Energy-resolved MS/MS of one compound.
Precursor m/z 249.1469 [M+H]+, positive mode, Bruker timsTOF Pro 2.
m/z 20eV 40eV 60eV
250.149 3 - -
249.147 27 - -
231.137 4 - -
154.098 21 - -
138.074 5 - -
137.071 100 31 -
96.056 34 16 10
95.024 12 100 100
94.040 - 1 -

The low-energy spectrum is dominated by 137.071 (C7H9N2O+), the high-energy spectrum by 95.024 (C4H3N2O+).
1. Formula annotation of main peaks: 154.098 C7H12N3O+, 137.071 C7H9N2O+, 96.056 C4H6N3+, 95.024 C4H3N2O+
2. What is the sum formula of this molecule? C11H16N6O
3. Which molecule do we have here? 1-(propan-2-yl)-N-[1-(1H-1,2,4-triazol-3-yl)ethyl]-1H-pyrazole-3-carboxamide
4. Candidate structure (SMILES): CC(NC(=O)c1ccn(C(C)C)n1)c1nc[nH]n1
